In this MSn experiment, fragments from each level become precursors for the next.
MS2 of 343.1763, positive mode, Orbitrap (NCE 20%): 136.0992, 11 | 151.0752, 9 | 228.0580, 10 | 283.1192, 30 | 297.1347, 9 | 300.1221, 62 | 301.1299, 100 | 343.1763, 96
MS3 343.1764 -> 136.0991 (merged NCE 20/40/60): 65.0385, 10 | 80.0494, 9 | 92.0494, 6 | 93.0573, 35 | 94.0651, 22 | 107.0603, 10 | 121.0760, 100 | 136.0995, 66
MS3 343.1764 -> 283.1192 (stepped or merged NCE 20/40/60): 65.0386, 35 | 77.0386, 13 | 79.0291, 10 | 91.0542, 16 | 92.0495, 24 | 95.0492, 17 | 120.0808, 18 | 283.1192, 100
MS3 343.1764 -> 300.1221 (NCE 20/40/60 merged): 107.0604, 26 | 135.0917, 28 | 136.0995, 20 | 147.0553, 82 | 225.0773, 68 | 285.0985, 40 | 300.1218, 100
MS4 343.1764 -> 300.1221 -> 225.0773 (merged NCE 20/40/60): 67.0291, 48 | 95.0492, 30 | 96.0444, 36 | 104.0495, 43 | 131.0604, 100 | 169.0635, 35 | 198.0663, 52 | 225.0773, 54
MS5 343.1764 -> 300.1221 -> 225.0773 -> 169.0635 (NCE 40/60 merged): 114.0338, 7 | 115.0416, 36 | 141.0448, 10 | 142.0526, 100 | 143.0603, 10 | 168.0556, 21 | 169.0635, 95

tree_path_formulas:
C18H23N4O3+ -(C10H11N2O3)-> C8H12N2+
C18H23N4O3+ -(C3H8O)-> C15H15N4O2+
C18H23N4O3+ -(C3H7)-> C15H16N4O3+ -(C3H7O2)-> C12H9N4O+ -(C2H2NO)-> C10H7N3+
PRECURSOR_TYPE: [M+H]+. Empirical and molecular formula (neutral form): C18H22N4O3. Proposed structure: CCN(c1ccc(NC(=O)c2cnc(C(=O)OC)cn2)cc1)C(C)C.
